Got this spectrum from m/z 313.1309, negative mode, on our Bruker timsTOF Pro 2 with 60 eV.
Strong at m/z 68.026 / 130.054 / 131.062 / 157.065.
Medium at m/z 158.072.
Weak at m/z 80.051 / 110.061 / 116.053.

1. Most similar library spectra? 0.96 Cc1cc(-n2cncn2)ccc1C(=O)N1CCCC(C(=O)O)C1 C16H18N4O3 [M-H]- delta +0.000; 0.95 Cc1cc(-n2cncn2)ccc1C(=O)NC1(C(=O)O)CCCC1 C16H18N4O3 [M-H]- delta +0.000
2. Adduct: [M-H]-
3. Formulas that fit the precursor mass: C16H18N4O3 (+0.9 ppm), C13H19FN4O4 (-2.7 ppm), C14H23N2O4P (-4.4 ppm); 40 CHNOPSFCl formulas within 10 ppm
4. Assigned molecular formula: C16H18N4O3
5. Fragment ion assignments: 158.072 C9H8N3-, 157.065 C11H9O-, 68.026 C2H2N3-
6. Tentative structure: Cc1cc(-n2cncn2)ccc1C(=O)NC1CCC(C(=O)O)C1
